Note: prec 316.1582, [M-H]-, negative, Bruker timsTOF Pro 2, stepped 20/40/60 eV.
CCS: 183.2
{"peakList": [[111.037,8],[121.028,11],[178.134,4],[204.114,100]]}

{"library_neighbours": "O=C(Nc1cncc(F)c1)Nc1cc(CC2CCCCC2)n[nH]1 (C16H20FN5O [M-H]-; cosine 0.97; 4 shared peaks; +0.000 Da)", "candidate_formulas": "C8H22ClF2N9 (0.0 ppm), C16H20FN5O (+0.9 ppm), C8H24FN7O3S (+3.0 ppm), C14H25FN3O2P (-4.3 ppm), C11H20F5N5 (+5.0 ppm); 26 CHNOPSFCl formulas within 10 ppm", "formula": "C16H20FN5O", "precursor_ion": "C16H19FN5O-", "fragments": "204.114 C11H14N3O-; 178.134 C10H16N3-; 121.028 C5H3N3O-; 111.037 C5H4FN2-", "groups": "urea, pyridine, pyrazole, aryl fluoride", "smiles": "O=C(Nc1cc(CC2CCCCC2)n[nH]1)Nc1ccncc1F"}
